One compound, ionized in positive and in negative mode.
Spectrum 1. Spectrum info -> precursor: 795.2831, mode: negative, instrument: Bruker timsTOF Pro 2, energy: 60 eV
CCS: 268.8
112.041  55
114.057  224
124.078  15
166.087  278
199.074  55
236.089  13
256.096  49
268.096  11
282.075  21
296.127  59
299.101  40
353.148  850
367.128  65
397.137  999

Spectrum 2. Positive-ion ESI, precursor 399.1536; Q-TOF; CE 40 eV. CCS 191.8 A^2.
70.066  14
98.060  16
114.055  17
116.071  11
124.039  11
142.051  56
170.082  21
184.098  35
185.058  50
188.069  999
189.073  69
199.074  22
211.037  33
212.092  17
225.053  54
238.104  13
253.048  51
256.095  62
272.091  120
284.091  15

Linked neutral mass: 398.1452 from 795.2831 as [2M-H]-; 398.1463 from 399.1536 as [M+H]+
Formula: C19H21F3N2O4
Fragments: from the [M+H]+ precursor, 256.095 C13H13F3NO+; 253.048 C13H8F3O2+; 225.053 C12H8F3O+; 188.069 C9H9F3N+; 185.058 C10H8F3+
Smiles: CN1C(=O)CCC(C(=O)N2CCC(C(=O)O)C2)C1c1ccc(C(F)(F)F)cc1
